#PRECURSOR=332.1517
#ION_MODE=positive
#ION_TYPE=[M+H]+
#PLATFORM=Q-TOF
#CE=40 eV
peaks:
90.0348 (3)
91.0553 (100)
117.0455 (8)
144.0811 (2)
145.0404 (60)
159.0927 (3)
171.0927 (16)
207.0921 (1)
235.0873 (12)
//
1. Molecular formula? C19H17N5O
2. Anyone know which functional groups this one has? amide, benzene ring, imidazole, pyrazole
3. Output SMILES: O=C(NCc1nccn1Cc1ccccc1)c1cccc2cn[nH]c12
